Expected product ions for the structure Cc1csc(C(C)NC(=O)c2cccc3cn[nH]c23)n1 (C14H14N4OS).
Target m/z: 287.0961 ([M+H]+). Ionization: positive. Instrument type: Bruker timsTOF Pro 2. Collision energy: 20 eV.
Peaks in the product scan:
{"mz": [126.038, 145.040, 162.067, 270.072, 287.097],
 "int": [100, 57, 12, 2, 26],
 "label": ["C6H8NS+", "C8H5N2O+", "C8H8N3O+", "C14H12N3OS+", "C14H15N4OS+"]}
